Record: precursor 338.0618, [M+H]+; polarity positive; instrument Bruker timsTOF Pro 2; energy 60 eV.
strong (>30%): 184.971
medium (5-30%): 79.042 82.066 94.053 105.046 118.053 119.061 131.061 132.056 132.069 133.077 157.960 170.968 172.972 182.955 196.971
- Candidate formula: C13H16BrN5O
- Substructures: tertiary amine, aniline nitrogen, pyridine, piperazine, aryl bromide
- SMILES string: Cc1noc(C2CN(c3ccncc3Br)CCN2C)n1
